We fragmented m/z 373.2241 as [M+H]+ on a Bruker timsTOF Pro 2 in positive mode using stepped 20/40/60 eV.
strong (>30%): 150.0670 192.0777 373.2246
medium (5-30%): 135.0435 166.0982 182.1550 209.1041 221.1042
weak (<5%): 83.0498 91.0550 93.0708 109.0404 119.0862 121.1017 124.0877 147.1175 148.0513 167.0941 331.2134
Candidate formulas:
C14H34Cl2N6O (-0.8 ppm), C20H28N4O3 (+1.8 ppm), C11H33N8O2PS (-4.5 ppm); 49 CHNOPSFCl formulas within 10 ppm
Which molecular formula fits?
C20H28N4O3
Formula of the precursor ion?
C20H29N4O3+
Molecular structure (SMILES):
CC(=O)N(C)c1ccc(NC(=O)N2CC3(CCC3)C2C2CCOCC2)cn1
